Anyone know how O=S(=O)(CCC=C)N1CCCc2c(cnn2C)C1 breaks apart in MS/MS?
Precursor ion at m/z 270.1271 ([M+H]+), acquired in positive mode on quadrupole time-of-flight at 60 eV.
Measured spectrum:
(80.0509, 65) = C5H6N+; (81.0459, 49) = C4H5N2+; (92.0503, 32) = C6H6N+; (93.0451, 31) = C5H5N2+; (94.0662, 65) = C6H8N+; (95.0613, 65) = C5H7N2+; (96.0816, 49); (106.0657, 22) = C7H8N+; (107.0489, 36); (107.0612, 71) = C6H7N2+; (108.0692, 42) = C6H8N2+; (109.0769, 96) = C6H9N2+; (119.0613, 53) = C7H7N2+; (121.0640, 30); (121.0769, 87) = C7H9N2+; (122.0742, 48); (123.0930, 100) = C7H11N2+; (133.0765, 64) = C8H9N2+; (136.0877, 32) = C7H10N3+; (150.1033, 100) = C8H12N3+
